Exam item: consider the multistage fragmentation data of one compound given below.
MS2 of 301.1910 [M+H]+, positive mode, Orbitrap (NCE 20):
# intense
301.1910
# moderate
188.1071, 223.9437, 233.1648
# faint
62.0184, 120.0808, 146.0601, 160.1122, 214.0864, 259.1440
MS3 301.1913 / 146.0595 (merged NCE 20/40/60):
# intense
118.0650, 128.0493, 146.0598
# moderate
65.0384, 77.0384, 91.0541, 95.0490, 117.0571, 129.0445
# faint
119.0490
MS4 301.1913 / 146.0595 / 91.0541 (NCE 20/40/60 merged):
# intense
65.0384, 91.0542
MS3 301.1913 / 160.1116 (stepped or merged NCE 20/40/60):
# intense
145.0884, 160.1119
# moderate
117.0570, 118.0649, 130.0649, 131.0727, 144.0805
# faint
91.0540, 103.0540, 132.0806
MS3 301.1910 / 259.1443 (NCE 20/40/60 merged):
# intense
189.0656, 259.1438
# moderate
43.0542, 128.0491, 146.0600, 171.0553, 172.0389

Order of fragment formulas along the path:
C18H25N2O2+, minus C9H17NO gives C9H8NO+, minus C2HNO gives C7H7+
C18H25N2O2+, minus C7H11NO2 gives C11H14N+
C18H25N2O2+, minus C3H6 gives C15H19N2O2+
- Identify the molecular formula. C18H24N2O2
- Deduced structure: CC(C)CCNC(=O)c1cccc2c1CCN2C(=O)C1CC1
- Identify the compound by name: 1-CYCLOPROPANECARBONYL-N-(3-METHYLBUTYL)-2,3-DIHYDRO-1H-INDOLE-4-CARBOXAMIDE
